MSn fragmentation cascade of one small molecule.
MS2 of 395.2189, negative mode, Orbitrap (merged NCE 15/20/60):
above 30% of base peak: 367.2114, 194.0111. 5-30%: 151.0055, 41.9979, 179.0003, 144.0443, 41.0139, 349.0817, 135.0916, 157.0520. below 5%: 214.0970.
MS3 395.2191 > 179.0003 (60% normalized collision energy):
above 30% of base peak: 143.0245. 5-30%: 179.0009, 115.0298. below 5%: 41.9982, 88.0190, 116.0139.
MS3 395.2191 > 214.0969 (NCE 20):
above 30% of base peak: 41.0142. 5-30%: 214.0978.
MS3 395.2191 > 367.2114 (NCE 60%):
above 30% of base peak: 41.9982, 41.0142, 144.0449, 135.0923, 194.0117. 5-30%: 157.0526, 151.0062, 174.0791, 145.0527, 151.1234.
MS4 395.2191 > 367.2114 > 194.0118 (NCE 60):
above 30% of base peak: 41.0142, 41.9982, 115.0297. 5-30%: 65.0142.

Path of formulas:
C21H27N6O2- -(N2)-> C21H27N4O2-
Adduct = [M-H]-
Formula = C21H28N6O2
Smiles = [nH]1cc(CCNC(=O)CC2(Cn3cnnn3)CCCCC2)c2cc(OC)ccc12
